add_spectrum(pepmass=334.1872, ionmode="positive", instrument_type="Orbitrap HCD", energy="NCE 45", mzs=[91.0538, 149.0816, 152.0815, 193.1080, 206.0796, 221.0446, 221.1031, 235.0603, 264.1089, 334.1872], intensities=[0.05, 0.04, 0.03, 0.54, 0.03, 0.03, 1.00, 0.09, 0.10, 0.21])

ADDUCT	[M+H]+
FORMULA	C16H23N5O3
SMILES	Cc1cn2c3c(=O)n(CCC(C)C)c(=O)n(C)c3nc2n1CCO
